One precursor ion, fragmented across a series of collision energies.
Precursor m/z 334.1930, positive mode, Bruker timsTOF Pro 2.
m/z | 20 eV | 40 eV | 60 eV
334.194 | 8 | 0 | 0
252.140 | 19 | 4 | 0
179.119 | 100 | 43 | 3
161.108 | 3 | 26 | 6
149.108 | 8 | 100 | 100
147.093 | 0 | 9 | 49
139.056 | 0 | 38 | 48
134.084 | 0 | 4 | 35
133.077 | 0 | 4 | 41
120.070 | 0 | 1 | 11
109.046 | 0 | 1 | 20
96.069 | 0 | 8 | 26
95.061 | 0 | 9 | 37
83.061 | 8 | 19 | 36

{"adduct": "[M+H]+", "fragments": "252.140 C14H19FNO2+, 139.056 C8H8FO+, 109.046 C7H6F+, 96.069 C5H8N2+, 95.061 C5H7N2+, 83.061 C4H7N2+", "formula": "C18H24FN3O2", "smiles": "COc1cccc(CNC(c2nccn2C)C2CCOCC2)c1F"}
